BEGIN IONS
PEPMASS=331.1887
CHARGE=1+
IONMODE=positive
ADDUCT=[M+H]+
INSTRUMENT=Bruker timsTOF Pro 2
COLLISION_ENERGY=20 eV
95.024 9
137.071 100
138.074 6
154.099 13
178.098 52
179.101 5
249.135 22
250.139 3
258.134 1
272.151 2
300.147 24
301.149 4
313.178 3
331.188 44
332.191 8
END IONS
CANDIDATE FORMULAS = C16H22N6O2 (+3.0 ppm), C20H26O4 (-5.1 ppm), C15H26N2O6 (+7.1 ppm); 36 CHNOPSFCl formulas within 10 ppm
FORMULA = C16H22N6O2
PRECURSOR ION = C16H23N6O2+
FRAGMENTS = 300.147 C15H18N5O2+; 178.098 C9H12N3O+; 137.071 C7H9N2O+
SMILES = CC(C)n1cc(C(=O)NC2CC(=O)N(C)C2c2ccnn2C)cn1
